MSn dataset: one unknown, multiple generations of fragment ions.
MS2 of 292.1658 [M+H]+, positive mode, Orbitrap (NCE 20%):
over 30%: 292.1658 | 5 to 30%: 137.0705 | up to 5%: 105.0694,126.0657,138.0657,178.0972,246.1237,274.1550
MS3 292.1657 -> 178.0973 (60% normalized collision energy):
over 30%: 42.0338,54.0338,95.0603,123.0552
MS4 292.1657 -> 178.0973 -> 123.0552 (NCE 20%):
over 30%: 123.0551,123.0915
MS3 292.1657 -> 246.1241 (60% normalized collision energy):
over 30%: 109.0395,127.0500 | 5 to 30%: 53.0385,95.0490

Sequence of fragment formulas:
C15H22N3O3+ -(C6H10O2)-> C9H12N3O+ -(C3H5N)-> C6H7N2O+
C15H22N3O3+ -(C2H6O)-> C13H16N3O2+
Question: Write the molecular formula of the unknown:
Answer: C15H21N3O3
Question: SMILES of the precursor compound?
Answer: C12(CCN(C(=O)c3cc(C)nn3CC)CC1)CC2C(=O)O
